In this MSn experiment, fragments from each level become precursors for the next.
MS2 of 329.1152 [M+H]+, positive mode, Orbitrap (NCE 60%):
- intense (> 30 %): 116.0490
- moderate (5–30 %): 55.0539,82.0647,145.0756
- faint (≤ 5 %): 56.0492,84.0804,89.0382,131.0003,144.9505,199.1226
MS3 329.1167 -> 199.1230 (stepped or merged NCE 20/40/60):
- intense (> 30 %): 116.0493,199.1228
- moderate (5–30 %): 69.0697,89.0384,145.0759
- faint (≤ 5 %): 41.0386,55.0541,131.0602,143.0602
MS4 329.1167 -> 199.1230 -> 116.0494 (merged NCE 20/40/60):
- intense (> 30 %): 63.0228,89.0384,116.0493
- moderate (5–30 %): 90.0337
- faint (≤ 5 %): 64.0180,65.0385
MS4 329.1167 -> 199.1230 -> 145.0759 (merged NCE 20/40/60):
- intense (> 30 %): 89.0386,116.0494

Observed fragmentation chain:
C17H18ClN4O+ -(C4H3ClN2O)-> C13H15N2+ -(C5H9N)-> C8H6N+
C17H18ClN4O+ -(C4H3ClN2O)-> C13H15N2+ -(C4H6)-> C9H9N2+
Top-ranked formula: C17H17ClN4O. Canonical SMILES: N#Cc1cccc(CN2CCC(Oc3ncc(Cl)cn3)CC2)c1.
